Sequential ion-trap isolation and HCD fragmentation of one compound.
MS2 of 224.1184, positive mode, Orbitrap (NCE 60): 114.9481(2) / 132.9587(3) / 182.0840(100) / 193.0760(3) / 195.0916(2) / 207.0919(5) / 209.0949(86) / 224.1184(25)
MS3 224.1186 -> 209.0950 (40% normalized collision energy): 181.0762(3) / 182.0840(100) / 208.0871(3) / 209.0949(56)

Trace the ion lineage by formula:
C14H14N3+ -(CH3)-> C13H11N3+
- How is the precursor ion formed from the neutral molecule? [M]+
- MolecularFormula: C14H14N3+
- What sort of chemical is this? Organoheterocyclic compounds > Quinolines and derivatives > Benzoquinolines
- SMILES: C[n+]1c2cc(N)ccc2cc2ccc(N)cc21
- What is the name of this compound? 3,6-Diamino-10-methylacridinium
